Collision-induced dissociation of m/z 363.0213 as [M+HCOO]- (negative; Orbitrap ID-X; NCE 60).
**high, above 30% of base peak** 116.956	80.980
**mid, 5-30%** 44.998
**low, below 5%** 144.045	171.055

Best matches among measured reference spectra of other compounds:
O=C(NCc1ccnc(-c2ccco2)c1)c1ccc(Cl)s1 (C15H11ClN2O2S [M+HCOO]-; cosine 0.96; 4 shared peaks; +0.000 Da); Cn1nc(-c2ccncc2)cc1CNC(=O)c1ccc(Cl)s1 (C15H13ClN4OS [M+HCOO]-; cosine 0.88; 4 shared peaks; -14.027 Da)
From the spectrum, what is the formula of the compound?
C15H11ClN2O2S
Peak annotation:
80.980 C4HS-
Unsaturation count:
11
Best-matching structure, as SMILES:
c1cc(Cl)sc1C(=O)NCc1cncc(-c2ccoc2)c1
